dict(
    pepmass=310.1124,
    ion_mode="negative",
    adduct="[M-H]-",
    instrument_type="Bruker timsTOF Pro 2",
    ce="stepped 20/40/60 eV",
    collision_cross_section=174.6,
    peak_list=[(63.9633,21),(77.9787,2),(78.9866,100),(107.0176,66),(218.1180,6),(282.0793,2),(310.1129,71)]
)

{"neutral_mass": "311.1191", "formula": "C15H21NO4S", "fragments": "107.0176 C3H7O2S-; 78.9866 CH3O2S-; 63.9633 O2S-", "smiles": "CCS(=O)(=O)CC(=O)NCC1CCOC1c1ccccc1"}
